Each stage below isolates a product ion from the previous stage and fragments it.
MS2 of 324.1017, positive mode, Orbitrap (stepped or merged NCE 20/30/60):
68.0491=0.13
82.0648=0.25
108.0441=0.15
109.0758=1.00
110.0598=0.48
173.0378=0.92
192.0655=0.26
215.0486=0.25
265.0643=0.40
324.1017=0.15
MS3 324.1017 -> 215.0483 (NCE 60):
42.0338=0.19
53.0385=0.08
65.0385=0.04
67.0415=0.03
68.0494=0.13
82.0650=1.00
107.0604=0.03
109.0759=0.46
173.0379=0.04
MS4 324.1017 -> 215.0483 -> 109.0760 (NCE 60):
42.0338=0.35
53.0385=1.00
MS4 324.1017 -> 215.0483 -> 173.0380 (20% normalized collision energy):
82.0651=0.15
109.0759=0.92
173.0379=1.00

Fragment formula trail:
C14H18N3O4S+ -(C6H7NO)-> C8H11N2O3S+ -(C2H2O3S)-> C6H9N2+
C14H18N3O4S+ -(C6H7NO)-> C8H11N2O3S+ -(C2H2O)-> C6H9N2O2S+
Q: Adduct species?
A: [M+H]+
Q: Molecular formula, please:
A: C14H17N3O4S
Q: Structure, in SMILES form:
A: CC1=NS(=O)(=O)NC(C)=C1CCC(=O)Nc1ccc(O)cc1
